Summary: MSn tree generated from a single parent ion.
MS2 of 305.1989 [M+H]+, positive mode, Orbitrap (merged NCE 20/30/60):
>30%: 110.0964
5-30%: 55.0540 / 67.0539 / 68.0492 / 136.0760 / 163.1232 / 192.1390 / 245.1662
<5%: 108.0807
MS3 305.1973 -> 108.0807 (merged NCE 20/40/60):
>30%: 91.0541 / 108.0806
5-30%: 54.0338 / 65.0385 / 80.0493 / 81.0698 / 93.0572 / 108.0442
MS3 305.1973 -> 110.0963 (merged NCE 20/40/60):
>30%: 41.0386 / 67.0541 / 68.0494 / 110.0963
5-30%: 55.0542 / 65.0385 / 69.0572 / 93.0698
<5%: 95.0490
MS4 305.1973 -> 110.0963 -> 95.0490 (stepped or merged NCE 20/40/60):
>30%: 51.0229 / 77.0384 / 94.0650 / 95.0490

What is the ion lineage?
C16H25N4O2+ -(C9H15N3O2)-> C7H10N+
C16H25N4O2+ -(C9H13N3O2)-> C7H12N+
formula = C16H24N4O2
smiles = COCc1cn(C2CC3CCC(C2)N3C(=O)C2CCC2)nn1
